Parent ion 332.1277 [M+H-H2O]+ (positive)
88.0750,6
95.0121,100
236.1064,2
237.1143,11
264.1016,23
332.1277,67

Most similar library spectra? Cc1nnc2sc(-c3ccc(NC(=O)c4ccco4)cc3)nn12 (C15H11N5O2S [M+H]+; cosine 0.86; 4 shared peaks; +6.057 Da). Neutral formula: C21H19NO4. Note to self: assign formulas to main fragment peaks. 264.1016 C17H14NO2+, 237.1143 C16H15NO+, 95.0121 C5H3O2+. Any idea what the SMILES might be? c1cc(C)ccc1C(=O)C(C)Oc1cccc(NC(=O)c2ccco2)c1. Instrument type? Orbitrap ID-X. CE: NCE 20%.
